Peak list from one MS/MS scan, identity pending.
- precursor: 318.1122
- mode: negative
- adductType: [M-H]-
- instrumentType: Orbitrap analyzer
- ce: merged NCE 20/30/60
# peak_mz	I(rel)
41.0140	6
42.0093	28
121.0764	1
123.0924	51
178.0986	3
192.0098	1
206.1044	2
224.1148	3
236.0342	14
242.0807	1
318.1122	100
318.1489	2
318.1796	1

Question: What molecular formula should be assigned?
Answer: C15H18ClN5O
Question: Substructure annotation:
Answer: amide, benzene ring, aryl chloride
Question: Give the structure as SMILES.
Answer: O=C(NCc1nnnn1C1CCCCC1)c1ccccc1Cl
